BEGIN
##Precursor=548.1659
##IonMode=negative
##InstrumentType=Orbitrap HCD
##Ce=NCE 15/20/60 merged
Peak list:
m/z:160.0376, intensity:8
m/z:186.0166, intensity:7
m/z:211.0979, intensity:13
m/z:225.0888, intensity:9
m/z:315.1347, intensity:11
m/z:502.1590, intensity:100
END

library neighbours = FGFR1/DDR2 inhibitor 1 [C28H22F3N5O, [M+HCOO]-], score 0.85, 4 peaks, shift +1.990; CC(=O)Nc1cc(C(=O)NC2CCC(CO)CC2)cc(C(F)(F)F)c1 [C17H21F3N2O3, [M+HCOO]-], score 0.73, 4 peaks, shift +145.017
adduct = [M+HCOO]-
neutral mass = 503.1681
formula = C26H20F3N7O
fragments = 502.1590 C26H19F3N7O-; 225.0888 C11H9N6-
class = Benzenoids > Benzene and substituted derivatives > Anilides
smiles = c1(Nc2nc(-c3cccnc3)nc3nn(C)cc23)cc(C(=O)Nc2cccc(C(F)(F)F)c2)ccc1C
name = NVP-BHG712 isomer
